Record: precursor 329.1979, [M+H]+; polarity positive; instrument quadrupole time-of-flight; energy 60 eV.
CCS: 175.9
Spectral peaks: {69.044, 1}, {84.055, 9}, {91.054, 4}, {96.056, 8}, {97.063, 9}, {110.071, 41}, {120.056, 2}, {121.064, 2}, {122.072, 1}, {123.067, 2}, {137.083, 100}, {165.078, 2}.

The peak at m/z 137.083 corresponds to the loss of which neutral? C12H16O2. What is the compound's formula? C18H24N4O2. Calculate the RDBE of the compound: 9. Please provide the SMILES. c1(C)nnc2n1CCN(C(=O)COc1ccccc1C(C)CC)C2.
